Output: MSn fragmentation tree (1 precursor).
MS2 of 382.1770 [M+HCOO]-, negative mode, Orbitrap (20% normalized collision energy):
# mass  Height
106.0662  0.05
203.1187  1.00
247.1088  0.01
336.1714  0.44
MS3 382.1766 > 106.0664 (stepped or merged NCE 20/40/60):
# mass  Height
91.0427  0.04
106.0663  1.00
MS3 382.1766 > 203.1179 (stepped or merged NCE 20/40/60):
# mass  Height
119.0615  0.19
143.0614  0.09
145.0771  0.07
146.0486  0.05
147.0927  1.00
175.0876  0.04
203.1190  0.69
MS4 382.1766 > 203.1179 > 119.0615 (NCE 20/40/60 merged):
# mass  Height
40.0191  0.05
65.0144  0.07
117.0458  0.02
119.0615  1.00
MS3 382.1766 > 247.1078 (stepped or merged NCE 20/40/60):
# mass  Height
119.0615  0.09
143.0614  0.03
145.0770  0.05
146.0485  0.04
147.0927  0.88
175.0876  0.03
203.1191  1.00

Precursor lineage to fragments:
C21H24N3O4- -(C14H16N2O4)-> C7H8N-
C21H24N3O4- -(C9H9NO3)-> C12H15N2O- -(C5H8O)-> C7H7N2-
{"formula": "C20H23N3O2", "smiles": "CCC(=O)N1CCCc2ccc(NC(=O)Nc3cccc(C)c3)cc21"}
